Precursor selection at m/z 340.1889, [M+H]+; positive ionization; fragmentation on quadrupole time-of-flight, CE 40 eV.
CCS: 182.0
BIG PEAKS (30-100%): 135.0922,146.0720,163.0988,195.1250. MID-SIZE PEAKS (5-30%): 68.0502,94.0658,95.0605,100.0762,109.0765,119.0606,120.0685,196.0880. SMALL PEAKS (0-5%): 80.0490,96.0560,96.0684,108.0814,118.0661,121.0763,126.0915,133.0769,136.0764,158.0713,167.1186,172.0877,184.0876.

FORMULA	C17H21N7O
SMILES	COC1CC(c2nc(-c3cccnc3)c[nH]2)N(Cc2cn(C)nn2)C1
